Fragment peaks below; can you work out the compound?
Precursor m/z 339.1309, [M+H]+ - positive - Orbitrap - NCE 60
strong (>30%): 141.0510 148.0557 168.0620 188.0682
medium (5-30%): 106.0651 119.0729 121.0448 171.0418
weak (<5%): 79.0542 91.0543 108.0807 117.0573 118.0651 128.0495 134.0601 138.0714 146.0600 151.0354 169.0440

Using [M+H]+, the arithmetic 339.1309 - 1.0073 gives 338.1236 Da for M.
Formula: C17H17F3N2O2, -1.7 ppm, RDBE 9 (one of 35 candidates at 5 ppm).
So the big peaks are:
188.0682 C9H9F3N+, loss of C8H9NO2
171.0418 C9H6F3+, loss of C8H12N2O2
168.0620 C9H8F2N+, loss of C8H10FNO2
151.0354 C9H5F2+, loss of C8H13FN2O2
141.0510 C8H7F2+, loss of C9H11FN2O2
128.0495 C9H6N+, loss of C8H12F3NO2
119.0729 C8H9N+, loss of C9H9F3NO2
117.0573 C8H7N+, loss of C9H11F3NO2
106.0651 C7H8N+, loss of C10H10F3NO2
So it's Cc1ccc(NC(=O)NCC(O)c2ccc(C(F)(F)F)cc2)cc1, which fits C17H17F3N2O2.
The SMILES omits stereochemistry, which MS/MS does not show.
